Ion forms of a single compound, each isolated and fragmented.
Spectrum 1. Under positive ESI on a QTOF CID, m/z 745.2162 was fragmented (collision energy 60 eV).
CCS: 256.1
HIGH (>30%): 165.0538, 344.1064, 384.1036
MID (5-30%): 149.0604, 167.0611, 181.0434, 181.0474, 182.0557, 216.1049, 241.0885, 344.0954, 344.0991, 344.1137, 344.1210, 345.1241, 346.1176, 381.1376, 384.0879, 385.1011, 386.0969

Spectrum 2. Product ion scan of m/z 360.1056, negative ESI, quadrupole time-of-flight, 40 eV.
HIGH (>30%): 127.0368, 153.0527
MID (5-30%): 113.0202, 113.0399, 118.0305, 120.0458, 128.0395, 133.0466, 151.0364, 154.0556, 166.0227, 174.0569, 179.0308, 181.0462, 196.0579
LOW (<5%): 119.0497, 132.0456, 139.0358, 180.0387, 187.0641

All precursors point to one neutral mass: 361.1135 from 745.2162 as [2M+Na]+, 361.1129 from 360.1056 as [M-H]-.
1. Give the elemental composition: C19H17F2NO4
2. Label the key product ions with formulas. from the [M-H]- precursor, 153.0527 C9H7F2-; 151.0364 C9H5F2-; 127.0368 C7H5F2-; 120.0458 C7H6NO-; 113.0202 C6H3F2-
3. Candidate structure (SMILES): COc1ccc(CNC(=O)C2CC2c2ccc(F)c(F)c2)cc1C(=O)O
